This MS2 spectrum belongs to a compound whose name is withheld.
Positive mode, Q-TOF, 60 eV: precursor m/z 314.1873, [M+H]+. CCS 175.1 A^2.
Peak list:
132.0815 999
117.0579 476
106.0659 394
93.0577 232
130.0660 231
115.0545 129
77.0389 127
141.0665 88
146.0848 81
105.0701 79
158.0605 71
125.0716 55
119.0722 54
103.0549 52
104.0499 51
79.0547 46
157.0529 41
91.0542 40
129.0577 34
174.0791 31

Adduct [M+H]+ -> M = 314.1873 - 1.0073 = 313.1800 Da
Mass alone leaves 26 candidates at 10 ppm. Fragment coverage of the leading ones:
C11H23N9S +1.0 ppm, 90%
C18H23N3O2 +3.2 ppm, 98%
C11H20FN9O +8.1 ppm, 94%
C13H21F2N7 -8.4 ppm, 92%
C23H23N -9.7 ppm, 87%
Preferred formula C18H23N3O2 -- +3.2 ppm, RDBE 9, strongest fragment support.
Fragment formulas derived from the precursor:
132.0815 C9H10N+, loss of C9H14N2O2
130.0660 C9H8N+, loss of C9H16N2O2
117.0579 C8H7N+, loss of C10H17N2O2
106.0659 C7H8N+, loss of C11H16N2O2
93.0577 C6H7N+, loss of C12H17N2O2
Candidate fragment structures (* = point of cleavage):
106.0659 *CN(*)c1ccccc1
93.0577 *N(*)c1ccccc1
It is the C18H23N3O2 compound drawn as Cn1c(CN(c2ccccc2)C2CCCC2)cc(=O)n(C)c1=O.
